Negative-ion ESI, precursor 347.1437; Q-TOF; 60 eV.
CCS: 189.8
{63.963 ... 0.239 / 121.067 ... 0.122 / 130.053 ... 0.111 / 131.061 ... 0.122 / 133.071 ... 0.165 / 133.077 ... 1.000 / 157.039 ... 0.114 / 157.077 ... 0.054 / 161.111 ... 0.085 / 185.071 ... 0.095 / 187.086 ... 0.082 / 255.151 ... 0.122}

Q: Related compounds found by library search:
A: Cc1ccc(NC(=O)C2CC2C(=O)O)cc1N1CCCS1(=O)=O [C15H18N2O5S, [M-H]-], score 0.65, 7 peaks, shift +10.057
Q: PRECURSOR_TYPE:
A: [M-H]-
Q: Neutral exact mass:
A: 348.1508
Q: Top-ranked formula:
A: C18H24N2O3S
Q: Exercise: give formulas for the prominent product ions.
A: 255.151 C16H19N2O-, 187.086 C11H11N2O-, 185.071 C11H9N2O-, 157.077 C10H9N2-, 133.077 C8H9N2-, 131.061 C8H7N2-, 121.067 C8H9O-, 63.963 O2S-
Q: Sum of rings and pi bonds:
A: 8
Q: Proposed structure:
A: Cc1ccc(NC(=O)CC2=CCCCC2)cc1N1CCCS1(=O)=O
